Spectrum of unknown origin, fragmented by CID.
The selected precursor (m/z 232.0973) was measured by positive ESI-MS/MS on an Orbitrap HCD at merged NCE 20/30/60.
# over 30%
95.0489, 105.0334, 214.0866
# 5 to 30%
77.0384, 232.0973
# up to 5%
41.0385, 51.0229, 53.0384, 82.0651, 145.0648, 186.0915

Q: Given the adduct [M+H]+, what is the neutral mass? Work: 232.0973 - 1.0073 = 231.0900 Da.
5 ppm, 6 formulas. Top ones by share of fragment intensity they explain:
C5H15ClFN5O2 +0.8 ppm, 44%
C6H13N7OS -0.9 ppm, 46%
C13H13NO3 +2.1 ppm, 100%
C10H14FNO4 -2.9 ppm, 28%
C13H13NO3 explains m/z 105.0334 as C7H5O+, a fragment for which C6H13N7OS has no subformula.
Fragments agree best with C13H13NO3, which has 8 rings plus double bonds and a +2.1 ppm error.
Here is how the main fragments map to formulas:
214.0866 C13H12NO2+, loss of water (H2O)
105.0334 C7H5O+, loss of C6H9NO2; benzoyl
95.0489 C6H7O+, loss of C7H7NO2
77.0384 C6H5+, loss of C7H9NO3; phenyl
Substructure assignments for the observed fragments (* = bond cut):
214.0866 *C(=O)C12CC(CN1C(=O)c1ccccc1)C2
105.0334 *C(=O)c1ccccc1
77.0384 *c1ccccc1
So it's O=C(c1ccccc1)N1CC2CC1(C(=O)O)C2, which fits C13H13NO3.
